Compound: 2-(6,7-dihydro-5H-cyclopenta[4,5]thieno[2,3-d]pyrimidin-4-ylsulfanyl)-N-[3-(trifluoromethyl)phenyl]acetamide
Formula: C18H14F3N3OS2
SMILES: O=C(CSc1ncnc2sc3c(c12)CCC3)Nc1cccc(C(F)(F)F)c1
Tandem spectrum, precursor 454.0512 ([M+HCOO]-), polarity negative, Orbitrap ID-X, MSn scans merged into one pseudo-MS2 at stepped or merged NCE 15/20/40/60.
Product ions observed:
408.046:58[C18H13F3N3OS2-] 334.063:27 221.021:3 207.005:100 191.028:10 190.044:2 187.033:4 176.999:5
